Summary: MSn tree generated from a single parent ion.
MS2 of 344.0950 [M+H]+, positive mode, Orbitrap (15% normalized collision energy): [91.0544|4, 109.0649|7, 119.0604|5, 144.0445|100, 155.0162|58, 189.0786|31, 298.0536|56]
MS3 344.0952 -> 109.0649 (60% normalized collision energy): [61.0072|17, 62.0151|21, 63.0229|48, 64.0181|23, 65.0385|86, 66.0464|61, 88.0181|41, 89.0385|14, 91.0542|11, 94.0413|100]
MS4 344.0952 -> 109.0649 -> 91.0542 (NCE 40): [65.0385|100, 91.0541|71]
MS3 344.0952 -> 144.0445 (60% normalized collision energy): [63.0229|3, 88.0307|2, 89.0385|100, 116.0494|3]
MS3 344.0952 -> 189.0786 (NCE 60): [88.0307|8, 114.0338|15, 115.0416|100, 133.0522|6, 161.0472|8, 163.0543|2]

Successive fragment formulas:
C18H18NO4S+ -(C9H12O3S)-> C9H6NO+
C18H18NO4S+ -(C7H7O2S)-> C11H11NO2+
formula	C18H17NO4S
name	NOD-IN-1
smiles	CCOC(=O)c1cc2ccccc2n1S(=O)(=O)c1ccc(C)cc1
